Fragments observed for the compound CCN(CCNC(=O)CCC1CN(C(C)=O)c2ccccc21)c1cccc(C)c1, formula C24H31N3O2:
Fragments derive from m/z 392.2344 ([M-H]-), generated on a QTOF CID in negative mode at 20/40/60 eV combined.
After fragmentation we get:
peak	m/z	int
1	134.098	42
2	149.109	5
3	188.109	9
4	350.224	100
5	392.234	84
Collision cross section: 203.4
